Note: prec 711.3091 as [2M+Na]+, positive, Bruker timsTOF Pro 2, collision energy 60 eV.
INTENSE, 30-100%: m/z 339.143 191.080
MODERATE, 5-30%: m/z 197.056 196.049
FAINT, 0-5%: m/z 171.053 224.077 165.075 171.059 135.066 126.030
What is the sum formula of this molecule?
C16H20N6O3
Functional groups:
amide, benzene ring, morpholine
Annotation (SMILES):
CC(NC(=O)Cn1nnc(-c2ccccc2)n1)C(=O)N1CCOCC1
